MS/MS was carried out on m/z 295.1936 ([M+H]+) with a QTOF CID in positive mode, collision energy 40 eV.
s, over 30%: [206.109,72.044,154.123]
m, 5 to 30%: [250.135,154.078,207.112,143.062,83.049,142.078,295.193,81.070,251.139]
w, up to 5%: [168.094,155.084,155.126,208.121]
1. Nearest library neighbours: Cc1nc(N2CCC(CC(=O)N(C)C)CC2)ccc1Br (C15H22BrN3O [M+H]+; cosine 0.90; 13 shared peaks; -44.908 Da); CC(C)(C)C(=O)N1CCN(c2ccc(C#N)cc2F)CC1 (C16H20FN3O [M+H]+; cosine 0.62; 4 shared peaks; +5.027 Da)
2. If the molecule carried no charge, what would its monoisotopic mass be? 294.1856
3. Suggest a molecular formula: C15H23FN4O
4. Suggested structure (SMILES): CCc1ncnc(N2CCC(CC(=O)N(C)C)CC2)c1F
